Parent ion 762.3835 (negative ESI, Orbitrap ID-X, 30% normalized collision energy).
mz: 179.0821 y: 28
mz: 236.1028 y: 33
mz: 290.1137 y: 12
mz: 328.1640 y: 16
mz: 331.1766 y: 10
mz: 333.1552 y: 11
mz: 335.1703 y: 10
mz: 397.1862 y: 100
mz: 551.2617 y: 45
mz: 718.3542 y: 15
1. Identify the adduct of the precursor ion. [M-H]-
2. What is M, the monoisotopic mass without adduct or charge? 763.3905
3. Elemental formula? C39H53N7O9
4. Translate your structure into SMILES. CCC(C)C1NC(=O)C2CCCN2C(=O)C(C(C)C)NC(=O)c2ccccc2NC(=O)C(Cc2ccc(O)cc2)NC(=O)C(C)NC(=O)C(C(C)O)NC1=O
